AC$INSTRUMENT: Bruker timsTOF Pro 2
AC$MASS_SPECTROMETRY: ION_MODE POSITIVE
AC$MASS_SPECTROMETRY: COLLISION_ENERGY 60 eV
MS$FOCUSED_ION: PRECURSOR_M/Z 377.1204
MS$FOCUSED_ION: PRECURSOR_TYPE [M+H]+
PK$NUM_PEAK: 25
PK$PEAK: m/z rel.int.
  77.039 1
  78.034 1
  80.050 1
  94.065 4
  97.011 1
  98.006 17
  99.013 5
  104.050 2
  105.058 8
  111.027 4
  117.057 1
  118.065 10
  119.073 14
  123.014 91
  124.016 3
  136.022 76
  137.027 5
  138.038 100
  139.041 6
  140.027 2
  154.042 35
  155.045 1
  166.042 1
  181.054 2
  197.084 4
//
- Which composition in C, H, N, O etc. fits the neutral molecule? C18H21ClN4OS
- Can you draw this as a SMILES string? O=C(NC(c1nccs1)C1CC1)N1CCN(c2ccccc2Cl)CC1
